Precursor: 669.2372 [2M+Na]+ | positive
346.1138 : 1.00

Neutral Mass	323.1245
Formula	C16H16F3N3O
Instrument	Bruker timsTOF Pro 2
Collision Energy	20 eV
Ccs	251.9
